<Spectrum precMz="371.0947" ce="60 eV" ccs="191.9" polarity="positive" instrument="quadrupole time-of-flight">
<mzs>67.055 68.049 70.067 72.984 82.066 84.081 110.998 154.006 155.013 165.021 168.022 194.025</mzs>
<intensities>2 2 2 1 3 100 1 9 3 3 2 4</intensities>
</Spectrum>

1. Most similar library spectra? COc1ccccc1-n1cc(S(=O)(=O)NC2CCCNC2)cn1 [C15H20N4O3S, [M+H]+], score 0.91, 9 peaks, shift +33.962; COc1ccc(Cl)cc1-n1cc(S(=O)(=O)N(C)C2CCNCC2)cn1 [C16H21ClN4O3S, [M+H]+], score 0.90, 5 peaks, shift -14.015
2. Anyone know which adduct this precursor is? [M+H]+
3. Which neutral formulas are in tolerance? C15H19ClN4O3S (+2.1 ppm), C10H19N4O9P (-4.2 ppm), C19H19N2O2PS (-8.3 ppm); 156 CHNOPSFCl formulas within 10 ppm
4. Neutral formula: C15H19ClN4O3S
5. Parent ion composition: C15H20ClN4O3S+
6. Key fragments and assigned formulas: 84.081 C5H10N+; 82.066 C5H8N+
7. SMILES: COc1ccc(Cl)cc1-n1cc(S(=O)(=O)NC2CCCNC2)cn1
8. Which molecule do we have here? 1-(5-chloro-2-methoxyphenyl)-N-(piperidin-3-yl)-1H-pyrazole-4-sulfonamide
